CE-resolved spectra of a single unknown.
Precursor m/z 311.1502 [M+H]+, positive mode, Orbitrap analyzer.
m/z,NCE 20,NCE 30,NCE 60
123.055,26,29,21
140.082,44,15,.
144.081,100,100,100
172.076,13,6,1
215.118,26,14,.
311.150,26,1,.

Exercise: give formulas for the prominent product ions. 215.118 C13H15N2O+; 172.076 C11H10NO+; 144.081 C10H10N+; 140.082 C6H10N3O+; 123.055 C6H7N2O+. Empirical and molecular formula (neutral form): C17H18N4O2. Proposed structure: Cn1cc(CC(=O)NCCn2ncccc2=O)c2ccccc21.
